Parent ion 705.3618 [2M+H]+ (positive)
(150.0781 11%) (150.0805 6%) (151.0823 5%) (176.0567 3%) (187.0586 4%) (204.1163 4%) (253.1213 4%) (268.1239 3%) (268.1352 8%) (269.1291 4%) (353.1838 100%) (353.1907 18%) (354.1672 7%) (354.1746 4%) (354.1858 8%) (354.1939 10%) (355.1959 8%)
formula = C17H20N8O
groups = lactam, pyrazole
smiles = N1(C2CC2)C(=O)CC(Nc2ccc3nnc(C)n3n2)C1c1ccnn1C
instrument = Bruker timsTOF Pro 2
collision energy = 60 eV
